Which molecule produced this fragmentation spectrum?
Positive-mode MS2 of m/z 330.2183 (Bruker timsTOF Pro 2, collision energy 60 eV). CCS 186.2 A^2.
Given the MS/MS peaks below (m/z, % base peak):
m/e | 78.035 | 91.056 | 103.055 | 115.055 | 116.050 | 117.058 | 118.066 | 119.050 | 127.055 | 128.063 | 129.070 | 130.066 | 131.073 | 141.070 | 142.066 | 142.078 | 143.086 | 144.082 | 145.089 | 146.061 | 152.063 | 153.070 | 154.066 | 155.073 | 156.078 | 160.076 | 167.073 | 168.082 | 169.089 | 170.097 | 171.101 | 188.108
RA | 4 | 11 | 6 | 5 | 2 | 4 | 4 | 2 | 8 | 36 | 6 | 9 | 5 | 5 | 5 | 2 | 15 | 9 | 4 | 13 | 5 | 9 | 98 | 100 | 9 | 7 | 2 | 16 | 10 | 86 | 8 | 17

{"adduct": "[M+H]+", "formula": "C19H27N3O2", "smiles": "Cc1ccc(N2CCCC2)c(C(=O)NC2CCC(=O)NC2(C)C)c1"}
